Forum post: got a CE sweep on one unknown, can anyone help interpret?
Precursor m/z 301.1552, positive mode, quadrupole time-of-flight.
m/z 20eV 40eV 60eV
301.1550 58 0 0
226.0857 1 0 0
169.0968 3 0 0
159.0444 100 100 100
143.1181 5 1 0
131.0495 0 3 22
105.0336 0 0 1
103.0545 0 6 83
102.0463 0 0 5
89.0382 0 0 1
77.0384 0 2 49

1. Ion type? [M+H]+
2. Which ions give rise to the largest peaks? 159.0444 C10H7O2+, 131.0495 C9H7O+, 103.0545 C8H7+, 77.0384 C6H5+
3. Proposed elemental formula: C17H20N2O3
4. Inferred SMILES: Cc1oc2ccccc2c1C(=O)N1CC2OCCN(C)C2C1
